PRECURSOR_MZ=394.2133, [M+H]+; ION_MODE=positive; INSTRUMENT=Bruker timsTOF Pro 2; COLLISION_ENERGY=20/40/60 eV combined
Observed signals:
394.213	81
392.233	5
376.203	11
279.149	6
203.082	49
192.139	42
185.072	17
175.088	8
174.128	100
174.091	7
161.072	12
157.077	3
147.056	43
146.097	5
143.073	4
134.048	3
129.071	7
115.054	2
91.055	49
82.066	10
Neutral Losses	H2O (water) to 376.203
Formula	C23H27N3O3
Smiles	O=C(CCCc1ccc2[nH]c(=O)[nH]c2c1)N1CCCC(CO)(c2ccccc2)C1
Name	5-{4-[3-(hydroxymethyl)-3-phenylpiperidin-1-yl]-4-oxobutyl}-2,3-dihydro-1H-1,3-benzodiazol-2-one
